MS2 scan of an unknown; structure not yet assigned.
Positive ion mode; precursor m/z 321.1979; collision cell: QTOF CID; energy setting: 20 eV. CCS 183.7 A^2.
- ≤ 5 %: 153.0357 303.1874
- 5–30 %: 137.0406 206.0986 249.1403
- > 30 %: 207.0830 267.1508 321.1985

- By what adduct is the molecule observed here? [M+H]+
- Any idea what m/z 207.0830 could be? C12H12FO2+
- Anyone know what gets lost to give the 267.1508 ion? C4H6
- Which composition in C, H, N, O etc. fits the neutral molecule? C18H25FN2O2
- double_bond_equivalents: 7
- Identify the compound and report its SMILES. C1CN(C(=O)c2ccc(F)c(COCC3CC3)c2)CC1CNC
